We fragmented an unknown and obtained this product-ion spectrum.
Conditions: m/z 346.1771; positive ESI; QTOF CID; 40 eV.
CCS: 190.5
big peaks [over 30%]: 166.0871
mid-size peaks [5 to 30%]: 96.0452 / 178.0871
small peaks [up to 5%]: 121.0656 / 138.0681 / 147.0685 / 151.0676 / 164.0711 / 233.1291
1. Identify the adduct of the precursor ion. [M+H]+
2. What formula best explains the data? C18H23N3O4
3. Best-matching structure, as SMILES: COc1cc(OC)cc(N2CCC(N(C)Cc3cnoc3C)C2=O)c1
